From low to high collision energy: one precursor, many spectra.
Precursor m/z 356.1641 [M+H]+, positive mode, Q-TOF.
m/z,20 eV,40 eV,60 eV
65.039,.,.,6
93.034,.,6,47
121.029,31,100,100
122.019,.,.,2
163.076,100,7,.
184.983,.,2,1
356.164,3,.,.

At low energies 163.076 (C10H11O2+) dominates the spectrum; 121.029 (C7H5O2+) does so at high energies.
FRAGMENTS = 163.076 C10H11O2+; 121.029 C7H5O2+; 93.034 C6H5O+
FORMULA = C16H25N3O4S
SMILES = CC(C)Oc1ccc(C(=O)N2CCN(S(=O)(=O)N(C)C)CC2)cc1
